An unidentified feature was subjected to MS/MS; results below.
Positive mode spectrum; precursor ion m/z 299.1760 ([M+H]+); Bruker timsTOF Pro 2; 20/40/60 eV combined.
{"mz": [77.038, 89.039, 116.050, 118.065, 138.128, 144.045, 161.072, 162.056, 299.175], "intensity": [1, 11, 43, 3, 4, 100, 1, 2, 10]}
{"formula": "C18H22N2O2", "smiles": "O=C(NCC1CCOC2(CCC2)C1)c1cc2ccccn2c1", "name": "N-({5-oxaspiro[3.5]nonan-8-yl}methyl)indolizine-2-carboxamide"}
